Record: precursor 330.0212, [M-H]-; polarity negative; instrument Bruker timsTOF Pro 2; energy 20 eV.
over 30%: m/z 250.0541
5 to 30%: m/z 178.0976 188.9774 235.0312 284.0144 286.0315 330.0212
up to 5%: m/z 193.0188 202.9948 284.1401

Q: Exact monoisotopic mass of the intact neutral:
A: 331.0281
Q: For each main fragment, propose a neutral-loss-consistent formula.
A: 286.0315 C12H13ClNO3S-; 250.0541 C12H12NO3S-; 235.0312 C11H9NO3S-
Q: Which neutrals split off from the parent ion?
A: CO2 (carbon dioxide) to 286.0315
Q: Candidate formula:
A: C13H14ClNO5S
Q: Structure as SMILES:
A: CS(=O)(=O)c1ccc(Cl)c(C(=O)N(CC(=O)O)C2CC2)c1
